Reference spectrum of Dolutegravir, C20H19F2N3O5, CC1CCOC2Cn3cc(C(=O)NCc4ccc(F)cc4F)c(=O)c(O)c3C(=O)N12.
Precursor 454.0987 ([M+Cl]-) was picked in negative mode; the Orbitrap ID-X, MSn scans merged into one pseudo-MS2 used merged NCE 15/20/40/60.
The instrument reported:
{"peakList": [[418.120, 100, "C20H18F2N3O5-"], [346.064, 21, "C16H10F2N3O4-"], [345.055, 5], [305.037, 9], [279.058, 6], [277.042, 6], [249.087, 11], [177.030, 61, "C8H5N2O3-"], [176.022, 18], [149.035, 5, "C7H5N2O2-"], [110.024, 10, "C5H4NO2-"], [41.998, 6, "CNO-"]]}
